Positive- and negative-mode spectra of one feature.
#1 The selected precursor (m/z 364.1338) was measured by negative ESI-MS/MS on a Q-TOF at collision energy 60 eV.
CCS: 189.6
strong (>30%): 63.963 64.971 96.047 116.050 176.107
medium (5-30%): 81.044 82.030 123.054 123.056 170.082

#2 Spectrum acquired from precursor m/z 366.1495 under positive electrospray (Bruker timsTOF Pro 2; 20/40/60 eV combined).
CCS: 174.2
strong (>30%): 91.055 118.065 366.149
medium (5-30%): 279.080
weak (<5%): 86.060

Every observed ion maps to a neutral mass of 365.1411 from 364.1338 as [M-H]-; 365.1422 from 366.1495 as [M+H]+.
Which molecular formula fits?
C17H23N3O4S
Note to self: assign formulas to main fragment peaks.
from the [M-H]- precursor, 176.107 C11H14NO-; 116.050 C8H6N-; 82.030 C4H4NO-; 64.971 HO2S-; 63.963 O2S-
What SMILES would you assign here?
Cc1noc(C)c1S(=O)(=O)NCc1ccc(CN2CCOCC2)cc1
Which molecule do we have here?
3,5-dimethyl-N-({4-[(morpholin-4-yl)methyl]phenyl}methyl)-1,2-oxazole-4-sulfonamide
